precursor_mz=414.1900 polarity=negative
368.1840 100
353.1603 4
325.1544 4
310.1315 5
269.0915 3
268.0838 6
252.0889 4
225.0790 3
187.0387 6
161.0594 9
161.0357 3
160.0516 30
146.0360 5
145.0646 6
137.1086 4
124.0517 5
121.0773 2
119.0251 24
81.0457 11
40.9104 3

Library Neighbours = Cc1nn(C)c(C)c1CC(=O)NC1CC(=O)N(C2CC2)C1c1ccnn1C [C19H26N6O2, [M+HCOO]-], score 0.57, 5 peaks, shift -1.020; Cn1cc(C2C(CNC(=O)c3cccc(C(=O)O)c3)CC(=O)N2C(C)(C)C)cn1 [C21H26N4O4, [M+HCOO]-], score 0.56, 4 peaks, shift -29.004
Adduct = [M+HCOO]-
Neutral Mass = 369.1913
Formula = C18H23N7O2
Neutral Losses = CH2O2 (formic acid from the adduct) to 368.1840
Smiles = COc1ccc(NC(=O)c2cnn(C(C)(C)C)c2C)cc1-n1nnnc1C
Instrument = Orbitrap ID-X, MSn scans merged into one pseudo-MS2
Collision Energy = merged NCE 15/20/40/60
